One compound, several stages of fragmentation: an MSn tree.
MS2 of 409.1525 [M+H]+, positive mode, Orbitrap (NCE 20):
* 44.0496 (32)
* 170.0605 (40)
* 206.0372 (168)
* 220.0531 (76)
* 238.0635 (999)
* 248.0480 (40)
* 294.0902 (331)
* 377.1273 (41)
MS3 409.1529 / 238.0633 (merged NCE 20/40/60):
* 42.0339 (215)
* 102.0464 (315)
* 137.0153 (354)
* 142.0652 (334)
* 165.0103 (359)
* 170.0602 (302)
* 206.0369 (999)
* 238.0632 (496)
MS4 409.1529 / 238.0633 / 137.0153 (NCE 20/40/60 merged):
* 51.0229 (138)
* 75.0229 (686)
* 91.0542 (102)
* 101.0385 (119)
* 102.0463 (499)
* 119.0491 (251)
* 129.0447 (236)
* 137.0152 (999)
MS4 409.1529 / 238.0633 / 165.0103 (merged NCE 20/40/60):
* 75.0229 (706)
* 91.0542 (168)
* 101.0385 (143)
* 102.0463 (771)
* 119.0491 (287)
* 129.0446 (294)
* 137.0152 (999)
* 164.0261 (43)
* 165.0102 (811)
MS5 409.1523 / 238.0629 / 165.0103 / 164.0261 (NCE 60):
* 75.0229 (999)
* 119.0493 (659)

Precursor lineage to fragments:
C20H26ClN2O5+, minus C8H13NO3 gives C12H13ClNO2+
formula	C20H25ClN2O5
smiles	CCOC(=O)C1=C(COCCN)NC(C)=C(C(=O)OC)C1c1ccccc1Cl
name	Levamlodipine
